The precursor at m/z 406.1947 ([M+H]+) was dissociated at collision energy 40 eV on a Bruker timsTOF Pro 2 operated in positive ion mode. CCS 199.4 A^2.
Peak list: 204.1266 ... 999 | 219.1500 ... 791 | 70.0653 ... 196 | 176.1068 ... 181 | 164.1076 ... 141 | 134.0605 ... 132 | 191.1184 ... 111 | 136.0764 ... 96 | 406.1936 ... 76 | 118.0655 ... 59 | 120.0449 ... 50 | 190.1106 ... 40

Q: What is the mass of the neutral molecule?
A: 405.1864
Q: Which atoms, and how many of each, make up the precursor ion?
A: C21H26F2N3O3+
Q: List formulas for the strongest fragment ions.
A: 191.1184 C11H15N2O+; 176.1068 C11H14NO+; 134.0605 C8H8NO+; 118.0655 C8H8N+; 70.0653 C4H8N+
Q: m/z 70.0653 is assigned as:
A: C4H8N+
Q: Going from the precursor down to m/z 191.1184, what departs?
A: C10H11F2NO2
Q: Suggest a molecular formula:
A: C21H25F2N3O3
Q: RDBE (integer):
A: 10
Q: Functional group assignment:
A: amide, tertiary amine, aniline nitrogen, benzene ring, piperazine
Q: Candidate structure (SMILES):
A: CCOc1ccccc1N1CCN(CC(=O)Nc2ccc(OC(F)F)cc2)CC1
Q: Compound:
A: N-[4-(difluoromethoxy)phenyl]-2-[4-(2-ethoxyphenyl)piperazin-1-yl]acetamide
